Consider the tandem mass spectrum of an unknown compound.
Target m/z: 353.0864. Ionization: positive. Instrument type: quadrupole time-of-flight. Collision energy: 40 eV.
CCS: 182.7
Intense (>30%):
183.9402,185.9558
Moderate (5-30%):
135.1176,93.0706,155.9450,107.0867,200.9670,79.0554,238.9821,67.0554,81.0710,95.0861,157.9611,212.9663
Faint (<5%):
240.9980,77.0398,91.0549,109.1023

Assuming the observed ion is [M+H]+, M is 353.0864 - 1.0073 = 352.0791 Da.
The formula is C16H21BrN2O2 (+1.4 ppm, RDBE 7).
Main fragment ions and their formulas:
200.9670 C6H6BrN2O+, loss of C10H16O
185.9558 C6H5BrNO+, loss of C10H17NO
183.9402 C6H3BrNO+, loss of C10H19NO
155.9450 C5H3BrN+, loss of C11H19NO2
135.1176 C10H15+, loss of C6H7BrN2O2
107.0867 C8H11+, loss of C8H11BrN2O2
93.0706 C7H9+, loss of C9H13BrN2O2
Give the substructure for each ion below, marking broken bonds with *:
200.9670 *NC(=O)c1cncc(Br)c1
185.9558 *C(=O)c1cncc(Br)c1
183.9402 *C(=O)c1cncc(Br)c1
155.9450 *c1cncc(Br)c1
Pretty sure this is C12(CCCCC1)CCC(CNC(=O)c1cncc(Br)c1)O2 - formula checks out as C16H21BrN2O2.
